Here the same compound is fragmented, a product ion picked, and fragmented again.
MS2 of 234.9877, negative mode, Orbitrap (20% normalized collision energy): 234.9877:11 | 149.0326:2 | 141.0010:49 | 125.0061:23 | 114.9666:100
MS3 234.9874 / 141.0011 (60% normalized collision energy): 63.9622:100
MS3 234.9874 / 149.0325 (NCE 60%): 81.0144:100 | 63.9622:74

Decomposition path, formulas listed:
C8H5F2O4S-, minus C2F2O2 gives C6H5O2S-
Question: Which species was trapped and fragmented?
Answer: [M-H]-
Question: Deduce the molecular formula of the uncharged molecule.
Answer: C8H6F2O4S
Question: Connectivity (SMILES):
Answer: c1ccc(C(=O)O)cc1S(=O)(=O)C(F)F
Question: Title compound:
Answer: 3-difluoromethanesulfonylbenzoic acid
